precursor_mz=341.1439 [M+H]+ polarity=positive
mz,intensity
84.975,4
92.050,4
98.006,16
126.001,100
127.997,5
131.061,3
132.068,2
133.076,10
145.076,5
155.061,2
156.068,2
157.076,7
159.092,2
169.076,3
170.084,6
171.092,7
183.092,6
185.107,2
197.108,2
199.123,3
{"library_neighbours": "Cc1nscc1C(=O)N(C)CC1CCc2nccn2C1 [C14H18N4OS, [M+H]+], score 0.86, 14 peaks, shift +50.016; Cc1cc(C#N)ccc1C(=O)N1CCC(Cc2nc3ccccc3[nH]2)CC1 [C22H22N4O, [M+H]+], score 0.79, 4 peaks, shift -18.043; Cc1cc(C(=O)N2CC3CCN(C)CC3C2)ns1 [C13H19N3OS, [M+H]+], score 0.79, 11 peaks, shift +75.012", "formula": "C18H20N4OS", "fragments": "183.092 C12H11N2+, 171.092 C11H11N2+, 170.084 C11H10N2+, 157.076 C10H9N2+, 145.076 C9H9N2+, 133.076 C8H9N2+, 126.001 C5H4NOS+, 98.006 C4H4NS+", "smiles": "c1(C2CCCCN2C(=O)c2csc(C)n2)nc2ccccc2n1C", "instrument": "Bruker timsTOF Pro 2", "collision_energy": "60 eV", "ccs": "180.9"}
